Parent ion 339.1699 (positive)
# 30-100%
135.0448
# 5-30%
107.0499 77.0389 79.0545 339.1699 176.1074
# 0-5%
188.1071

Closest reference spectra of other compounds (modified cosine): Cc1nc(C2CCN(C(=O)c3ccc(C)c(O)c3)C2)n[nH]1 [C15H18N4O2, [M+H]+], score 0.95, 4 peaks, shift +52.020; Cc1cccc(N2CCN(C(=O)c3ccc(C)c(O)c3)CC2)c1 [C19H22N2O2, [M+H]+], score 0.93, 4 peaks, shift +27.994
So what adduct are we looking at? [M+H]+
What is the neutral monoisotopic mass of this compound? 338.1630
Formulas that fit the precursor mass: C20H22N2O3 (-1.2 ppm), C13H19FN8O2 (+3.3 ppm), C13H27N2O6P (+5.8 ppm); 45 CHNOPSFCl formulas within 10 ppm
Elemental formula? C20H22N2O3
Compound: 3-hydroxy-2-methyl-N-[(1-methyl-5-oxo-2-phenylpyrrolidin-3-yl)methyl]benzamide
Enter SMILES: Cc1c(O)cccc1C(=O)NCC1CC(=O)N(C)C1c1ccccc1
MS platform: Bruker timsTOF Pro 2
Which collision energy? 20/40/60 eV combined
CCS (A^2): 184.8
